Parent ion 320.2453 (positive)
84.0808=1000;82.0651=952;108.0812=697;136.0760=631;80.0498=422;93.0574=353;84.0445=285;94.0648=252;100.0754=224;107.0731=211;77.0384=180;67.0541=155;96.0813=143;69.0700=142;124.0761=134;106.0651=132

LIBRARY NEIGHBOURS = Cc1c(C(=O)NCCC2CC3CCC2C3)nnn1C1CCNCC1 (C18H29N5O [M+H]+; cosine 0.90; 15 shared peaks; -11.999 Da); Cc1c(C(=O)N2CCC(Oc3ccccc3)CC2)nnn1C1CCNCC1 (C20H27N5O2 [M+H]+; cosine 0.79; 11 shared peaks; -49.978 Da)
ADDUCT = [M+H]+
NEUTRAL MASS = 319.2372
FORMULA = C17H29N5O
SMILES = C1(CNC(=O)c2nnn(C3CCNCC3)c2C)CCCC(C)C1
NAME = 5-methyl-N-[(3-methylcyclohexyl)methyl]-1-(piperidin-4-yl)-1H-1,2,3-triazole-4-carboxamide
INSTRUMENT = Bruker timsTOF Pro 2
COLLISION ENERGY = 60 eV
CCS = 196.9
